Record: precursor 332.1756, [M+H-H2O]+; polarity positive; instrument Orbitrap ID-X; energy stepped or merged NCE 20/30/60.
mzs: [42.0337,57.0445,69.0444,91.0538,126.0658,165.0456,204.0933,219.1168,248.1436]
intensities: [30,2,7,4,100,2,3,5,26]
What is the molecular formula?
C21H23N3O2
Annotation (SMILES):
Cc1noc(CN2CCC(O)(c3ccc(-c4ccccc4)cc3)CC2)n1
Identified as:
4-{[1,1'-biphenyl]-4-yl}-1-[(3-methyl-1,2,4-oxadiazol-5-yl)methyl]piperidin-4-ol
